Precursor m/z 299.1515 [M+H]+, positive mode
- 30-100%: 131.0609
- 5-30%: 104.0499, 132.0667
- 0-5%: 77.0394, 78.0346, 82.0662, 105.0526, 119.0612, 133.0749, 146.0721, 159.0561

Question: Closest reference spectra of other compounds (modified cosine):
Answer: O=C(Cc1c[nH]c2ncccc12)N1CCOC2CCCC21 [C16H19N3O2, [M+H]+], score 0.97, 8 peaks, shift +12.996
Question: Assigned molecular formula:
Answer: C16H18N4O2
Question: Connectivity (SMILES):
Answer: Cc1noc(C)c1CCNC(=O)Cc1c[nH]c2ncccc12
Question: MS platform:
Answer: Bruker timsTOF Pro 2
Question: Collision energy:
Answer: 60 eV
Question: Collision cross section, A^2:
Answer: 161.1
